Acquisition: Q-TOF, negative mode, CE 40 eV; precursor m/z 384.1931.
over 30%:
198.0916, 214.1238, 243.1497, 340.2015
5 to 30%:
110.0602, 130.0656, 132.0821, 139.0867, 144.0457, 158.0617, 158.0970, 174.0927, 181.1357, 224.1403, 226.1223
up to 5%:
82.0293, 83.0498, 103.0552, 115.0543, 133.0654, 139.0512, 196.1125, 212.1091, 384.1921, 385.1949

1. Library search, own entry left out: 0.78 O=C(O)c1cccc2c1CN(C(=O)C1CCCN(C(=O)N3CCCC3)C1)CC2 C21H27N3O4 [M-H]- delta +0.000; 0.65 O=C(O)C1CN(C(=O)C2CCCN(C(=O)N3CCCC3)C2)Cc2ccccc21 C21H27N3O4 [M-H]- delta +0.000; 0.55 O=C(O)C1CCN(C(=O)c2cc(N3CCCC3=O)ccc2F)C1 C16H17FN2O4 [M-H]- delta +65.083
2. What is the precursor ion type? [M-H]-
3. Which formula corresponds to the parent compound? C21H27N3O4
4. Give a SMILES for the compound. C1CCN(C(=O)N2CCCC(C(=O)N3CCc4c(cccc4C(=O)O)C3)C2)C1
